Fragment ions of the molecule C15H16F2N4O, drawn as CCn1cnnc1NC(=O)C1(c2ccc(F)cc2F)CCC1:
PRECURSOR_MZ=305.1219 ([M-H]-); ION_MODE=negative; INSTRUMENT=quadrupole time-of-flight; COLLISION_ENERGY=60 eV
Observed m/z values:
[109.017,247] [C3HN4O-]; [109.022,69]; [134.039,135]; [135.052,53];
[142.029,109]; [145.046,60] [C10H6F-]; [159.036,50]; [162.035,999];
[173.039,43]; [187.032,87]; [201.058,54]; [229.054,402] [C11H6FN4O-]
